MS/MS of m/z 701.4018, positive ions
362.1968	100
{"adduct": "[2M+Na]+", "neutral_mass": "339.2059", "formula": "C19H25N5O", "rdbe": "10", "instrument": "Bruker timsTOF Pro 2", "collision_energy": "20 eV", "ccs": "269.7"}
